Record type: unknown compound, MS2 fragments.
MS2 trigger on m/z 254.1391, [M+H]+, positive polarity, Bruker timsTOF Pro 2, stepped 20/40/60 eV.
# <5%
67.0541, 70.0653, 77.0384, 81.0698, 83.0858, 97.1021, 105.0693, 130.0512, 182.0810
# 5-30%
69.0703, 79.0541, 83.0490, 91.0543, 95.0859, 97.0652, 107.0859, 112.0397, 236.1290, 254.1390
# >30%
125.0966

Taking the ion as [M+H]+, the neutral mass is 254.1391 - 1.0073 = 253.1318 Da.
The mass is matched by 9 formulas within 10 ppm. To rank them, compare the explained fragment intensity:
C13H19NO4 +1.6 ppm, 90%
C11H16FN5O -8.2 ppm, 86%
C11H21F2NOS +2.5 ppm, 74%
C14H15N5 -3.6 ppm, 25%
The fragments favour C13H19NO4 (+1.6 ppm; RDBE 5).
How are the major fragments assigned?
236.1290 C13H18NO3+, loss of water (H2O)
125.0966 C8H13O+, loss of C5H7NO3
107.0859 C8H11+, loss of C5H9NO4
97.0652 C6H9O+, loss of C7H11NO3
91.0543 C7H7+, loss of C6H13NO4
83.0490 C5H7O+, loss of C8H13NO3
69.0703 C5H9+, loss of C8H11NO4
Fragment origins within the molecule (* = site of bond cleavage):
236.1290 *C(=O)C1CC1C(=O)NC1C2CCOC2C1(C)C
125.0966 *C1C2CCOC2C1(C)C
In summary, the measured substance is CC1(C)C(NC(=O)C2CC2C(=O)O)C2CCOC21, of composition C13H19NO4.
